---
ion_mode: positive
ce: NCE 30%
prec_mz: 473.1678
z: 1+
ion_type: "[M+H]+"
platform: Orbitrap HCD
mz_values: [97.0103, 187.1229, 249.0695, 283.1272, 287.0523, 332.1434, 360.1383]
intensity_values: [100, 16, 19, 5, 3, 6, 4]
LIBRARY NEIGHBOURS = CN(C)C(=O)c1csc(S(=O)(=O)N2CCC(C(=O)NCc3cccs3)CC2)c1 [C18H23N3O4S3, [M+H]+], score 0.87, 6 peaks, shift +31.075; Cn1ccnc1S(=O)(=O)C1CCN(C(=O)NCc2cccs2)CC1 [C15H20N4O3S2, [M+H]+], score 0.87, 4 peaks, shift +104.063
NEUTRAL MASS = 472.1603
FORMULA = C23H28N4O3S2
FRAGMENTS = 249.0695 C12H13N2O2S+; 187.1229 C12H15N2+; 97.0103 C5H5S+
SMILES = s1cccc1CNC(=O)C1CCN(S(=O)(=O)c2c(C)nn(-c3ccc(C)cc3)c2C)CC1
